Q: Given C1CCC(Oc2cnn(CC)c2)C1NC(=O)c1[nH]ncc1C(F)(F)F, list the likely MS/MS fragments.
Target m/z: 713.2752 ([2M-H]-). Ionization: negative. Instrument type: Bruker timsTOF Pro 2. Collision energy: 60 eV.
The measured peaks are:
mass=88.001;height=101,
mass=95.005;height=20,
mass=108.009;height=54,
mass=111.056;height=175,
mass=135.018;height=830,
mass=204.058;height=40,
mass=224.065;height=110,
mass=244.070;height=890,
mass=356.134;height=1000
Ion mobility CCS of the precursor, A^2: 246.0
